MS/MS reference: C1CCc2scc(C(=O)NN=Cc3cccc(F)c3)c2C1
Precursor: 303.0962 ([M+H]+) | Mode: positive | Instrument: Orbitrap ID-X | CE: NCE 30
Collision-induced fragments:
m/e = 139.0572; 165.0367; 122.0396; 303.0962; 164.0525; 97.0102; 109.0444
Relative intensity = 100; 63; 26; 25; 19; 6; 3
label = C8H11S+; C9H9OS+; C7H5FN+; C16H16FN2OS+; C9H10NS+; C5H5S+; C7H6F+
